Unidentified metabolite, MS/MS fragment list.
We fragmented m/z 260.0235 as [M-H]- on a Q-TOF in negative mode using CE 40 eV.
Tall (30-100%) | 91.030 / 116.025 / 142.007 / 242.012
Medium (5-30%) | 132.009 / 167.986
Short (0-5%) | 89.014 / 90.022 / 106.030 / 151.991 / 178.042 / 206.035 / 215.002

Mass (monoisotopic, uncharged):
261.0305
Which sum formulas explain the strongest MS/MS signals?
242.012 C12H5ClN3O-, 167.986 C7H3ClNO2-, 142.007 C6H5ClNO-, 132.009 C7H2NO2-, 116.025 C6H2N3-, 91.030 C5H3N2-
What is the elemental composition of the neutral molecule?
C12H8ClN3O2
Identify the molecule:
N-(4-chloro-2-hydroxyphenyl)-4-cyano-1H-pyrrole-2-carboxamide
Write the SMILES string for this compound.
N#Cc1c[nH]c(C(=O)Nc2ccc(Cl)cc2O)c1
